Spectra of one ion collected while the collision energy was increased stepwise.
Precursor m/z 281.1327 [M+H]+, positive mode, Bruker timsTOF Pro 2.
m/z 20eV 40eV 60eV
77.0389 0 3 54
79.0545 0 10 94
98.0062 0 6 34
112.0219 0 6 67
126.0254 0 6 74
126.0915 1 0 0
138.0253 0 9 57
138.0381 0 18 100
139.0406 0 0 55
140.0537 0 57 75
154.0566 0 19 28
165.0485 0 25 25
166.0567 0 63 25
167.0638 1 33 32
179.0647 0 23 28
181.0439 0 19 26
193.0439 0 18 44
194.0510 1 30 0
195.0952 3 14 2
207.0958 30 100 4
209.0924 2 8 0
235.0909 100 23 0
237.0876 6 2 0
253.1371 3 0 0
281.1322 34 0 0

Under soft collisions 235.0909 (C12H15N2OS+) leads; under hard collisions 138.0381 (C7H8NS+) leads.
{"formula": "C14H20N2O2S", "smiles": "c1(N(CC=C)C(=O)COCC)nc2c(s1)CCCC2"}
